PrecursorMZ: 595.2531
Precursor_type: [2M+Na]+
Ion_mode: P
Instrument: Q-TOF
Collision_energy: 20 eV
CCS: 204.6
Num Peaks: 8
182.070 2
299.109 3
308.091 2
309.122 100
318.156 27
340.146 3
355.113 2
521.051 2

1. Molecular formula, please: C16H18N2O3
